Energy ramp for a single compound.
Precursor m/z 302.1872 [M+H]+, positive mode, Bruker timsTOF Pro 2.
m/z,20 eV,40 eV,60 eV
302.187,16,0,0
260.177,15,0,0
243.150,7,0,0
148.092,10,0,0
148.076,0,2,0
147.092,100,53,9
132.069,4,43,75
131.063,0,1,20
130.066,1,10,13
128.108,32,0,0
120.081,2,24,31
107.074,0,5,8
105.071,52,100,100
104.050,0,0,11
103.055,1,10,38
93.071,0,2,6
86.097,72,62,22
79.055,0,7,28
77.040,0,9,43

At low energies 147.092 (C9H11N2+) dominates the spectrum; 105.071 (C8H9+) does so at high energies.
Which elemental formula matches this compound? C17H23N3O2. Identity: N-[(1S)-3-methyl-1-{3-[(2-methylphenyl)methyl]-1,2,4-oxadiazol-5-yl}butyl]acetamide. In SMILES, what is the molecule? CC(=O)NC(CC(C)C)c1nc(Cc2ccccc2C)no1.
